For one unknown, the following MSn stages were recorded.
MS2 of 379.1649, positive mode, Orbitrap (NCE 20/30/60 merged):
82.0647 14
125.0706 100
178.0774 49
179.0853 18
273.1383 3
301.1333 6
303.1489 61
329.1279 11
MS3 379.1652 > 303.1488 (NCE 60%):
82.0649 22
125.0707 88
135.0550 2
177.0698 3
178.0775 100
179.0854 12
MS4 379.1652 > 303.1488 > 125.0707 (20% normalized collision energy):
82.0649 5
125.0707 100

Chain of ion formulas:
C22H23N2O4+ -(C2H4O3)-> C20H19N2O+ -(C14H10)-> C6H9N2O+
{"adduct": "[M+H]+", "formula": "C22H22N2O4", "class": "Benzene and substituted derivatives / Diphenylmethanes", "name": "Ambrisentan", "smiles": "COC(c1ccccc1)(c1ccccc1)C(Oc1nc(C)cc(C)n1)C(=O)O"}
